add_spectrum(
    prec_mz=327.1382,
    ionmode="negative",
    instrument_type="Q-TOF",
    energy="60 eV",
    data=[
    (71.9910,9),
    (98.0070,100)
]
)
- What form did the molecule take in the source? [M+HCOO]-
- Which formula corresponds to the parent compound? C14H22N2O2S
- Propose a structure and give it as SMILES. Cc1nscc1C(=O)NCC1CCOC1C(C)(C)C
